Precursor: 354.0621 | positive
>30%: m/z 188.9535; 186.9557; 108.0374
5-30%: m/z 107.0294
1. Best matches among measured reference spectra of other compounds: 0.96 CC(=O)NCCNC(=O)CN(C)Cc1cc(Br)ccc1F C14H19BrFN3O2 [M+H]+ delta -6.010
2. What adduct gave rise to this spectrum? [M+H]+
3. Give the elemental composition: C15H17BrFN3O
4. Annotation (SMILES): COC1CC(c2ncc[nH]2)N(Cc2c(F)cccc2Br)C1
5. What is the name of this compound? 2-[(4R)-1-[(2-bromo-6-fluorophenyl)methyl]-4-methoxypyrrolidin-2-yl]-1H-imidazole
6. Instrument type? Bruker timsTOF Pro 2
7. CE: 60 eV
8. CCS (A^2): 163.1
